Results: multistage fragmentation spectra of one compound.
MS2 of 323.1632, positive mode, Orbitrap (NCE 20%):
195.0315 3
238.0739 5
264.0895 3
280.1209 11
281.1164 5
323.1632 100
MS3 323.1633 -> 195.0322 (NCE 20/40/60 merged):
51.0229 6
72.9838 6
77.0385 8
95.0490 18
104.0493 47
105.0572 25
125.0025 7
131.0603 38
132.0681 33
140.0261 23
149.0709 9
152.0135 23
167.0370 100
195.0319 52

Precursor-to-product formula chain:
C16H24ClN4O+ -(C7H16N2)-> C9H8ClN2O+
Question: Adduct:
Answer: [M+H]+
Question: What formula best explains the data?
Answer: C16H23ClN4O
Question: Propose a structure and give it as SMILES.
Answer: CC(C)N1CCN(C(=O)c2cc(NC3CC3)ncc2Cl)CC1
